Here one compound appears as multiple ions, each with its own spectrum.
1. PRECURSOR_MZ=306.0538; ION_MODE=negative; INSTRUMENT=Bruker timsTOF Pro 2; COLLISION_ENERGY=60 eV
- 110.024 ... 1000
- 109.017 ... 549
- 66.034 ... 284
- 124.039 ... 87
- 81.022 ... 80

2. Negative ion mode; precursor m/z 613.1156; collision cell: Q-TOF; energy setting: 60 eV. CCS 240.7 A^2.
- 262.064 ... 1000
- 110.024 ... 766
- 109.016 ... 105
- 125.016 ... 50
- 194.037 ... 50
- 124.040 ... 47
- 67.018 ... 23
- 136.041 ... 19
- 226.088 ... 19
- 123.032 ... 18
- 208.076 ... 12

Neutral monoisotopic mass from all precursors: 307.0611 from 306.0538 as [M-H]-; 307.0614 from 613.1156 as [2M-H]-.
Question: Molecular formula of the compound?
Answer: C15H14ClNO4
Question: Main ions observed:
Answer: from the [2M-H]- precursor, 262.064 C14H13ClNO2-; 194.037 C10H9ClNO-; 125.016 C7H6Cl-; 124.040 C6H6NO2-; 110.024 C5H4NO2-
Question: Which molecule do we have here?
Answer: 5-{[3-(2-chlorophenyl)propyl]carbamoyl}furan-2-carboxylic acid
Question: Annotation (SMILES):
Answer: O=C(O)c1ccc(C(=O)NCCCc2ccccc2Cl)o1
